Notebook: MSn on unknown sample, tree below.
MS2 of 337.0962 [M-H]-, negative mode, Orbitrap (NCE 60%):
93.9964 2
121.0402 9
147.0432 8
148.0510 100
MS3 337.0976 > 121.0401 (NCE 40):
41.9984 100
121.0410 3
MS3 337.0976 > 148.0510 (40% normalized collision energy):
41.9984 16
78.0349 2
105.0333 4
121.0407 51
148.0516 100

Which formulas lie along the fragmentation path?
C14H17N4O4S- -(C8H12N2O3S)-> C6H5N2O-
C14H17N4O4S- -(C7H11NO3S)-> C7H6N3O-
1. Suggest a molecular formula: C14H18N4O4S
2. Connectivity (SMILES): Cc1ccc(-c2noc(C3CCN(S(C)(=O)=O)CC3)n2)c(=O)[nH]1
